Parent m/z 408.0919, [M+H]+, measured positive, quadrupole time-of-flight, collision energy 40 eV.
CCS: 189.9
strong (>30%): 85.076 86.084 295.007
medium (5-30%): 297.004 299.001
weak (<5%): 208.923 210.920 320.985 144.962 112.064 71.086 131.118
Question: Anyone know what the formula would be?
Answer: C16H23Cl2N3O3S
Question: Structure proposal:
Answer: CCC(CC)NC(=O)N1CCN(S(=O)(=O)c2cc(Cl)ccc2Cl)CC1
Question: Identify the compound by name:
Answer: 4-(2,5-dichlorobenzenesulfonyl)-N-(pentan-3-yl)piperazine-1-carboxamide
